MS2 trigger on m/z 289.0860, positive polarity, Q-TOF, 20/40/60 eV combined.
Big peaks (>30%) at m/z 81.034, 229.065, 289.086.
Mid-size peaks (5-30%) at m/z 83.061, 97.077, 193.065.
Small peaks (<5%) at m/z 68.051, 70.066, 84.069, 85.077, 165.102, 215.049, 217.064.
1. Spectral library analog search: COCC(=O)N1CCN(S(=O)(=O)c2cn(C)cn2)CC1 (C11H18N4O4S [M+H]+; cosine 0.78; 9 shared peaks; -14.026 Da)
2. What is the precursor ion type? [M+H]+
3. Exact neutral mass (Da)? 288.0780
4. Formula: C11H16N2O5S
5. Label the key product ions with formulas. 229.065 C9H13N2O3S+, 193.065 C6H13N2O3S+, 81.034 C5H5O+
6. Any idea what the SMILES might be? COCC(=O)N1CCN(S(=O)(=O)c2ccco2)CC1
